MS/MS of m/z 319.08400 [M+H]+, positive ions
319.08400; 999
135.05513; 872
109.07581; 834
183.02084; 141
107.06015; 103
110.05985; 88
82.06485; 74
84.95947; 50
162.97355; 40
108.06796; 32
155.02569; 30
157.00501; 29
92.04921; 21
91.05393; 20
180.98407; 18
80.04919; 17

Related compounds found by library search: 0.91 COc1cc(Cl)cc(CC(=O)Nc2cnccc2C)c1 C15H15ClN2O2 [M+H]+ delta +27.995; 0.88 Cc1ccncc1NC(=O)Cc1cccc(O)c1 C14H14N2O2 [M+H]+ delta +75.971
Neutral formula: C16H15ClN2O3
Structure, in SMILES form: Cc1ccncc1NC(=O)Cc1cc(Cl)c2c(c1)OCCO2
Which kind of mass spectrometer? Orbitrap ID-X
Which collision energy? stepped or merged NCE 20/45/60
